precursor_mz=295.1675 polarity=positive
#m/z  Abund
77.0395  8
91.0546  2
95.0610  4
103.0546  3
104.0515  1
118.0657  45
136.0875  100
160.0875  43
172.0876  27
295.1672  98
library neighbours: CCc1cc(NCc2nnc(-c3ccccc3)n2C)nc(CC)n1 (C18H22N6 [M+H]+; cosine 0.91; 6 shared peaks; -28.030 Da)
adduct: [M+H]+
neutral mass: 294.1593
formula: C16H18N6
precursor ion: C16H19N6+
fragments: 172.0876 C10H10N3+; 160.0875 C9H10N3+; 136.0875 C7H10N3+; 95.0610 C5H7N2+; 77.0395 C6H5+
rdbe: 11
smiles: Cc1cc(NCc2nnc(-c3ccccc3)n2C)nc(C)n1
instrument: Bruker timsTOF Pro 2
collision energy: 20/40/60 eV combined
ccs: 180.2
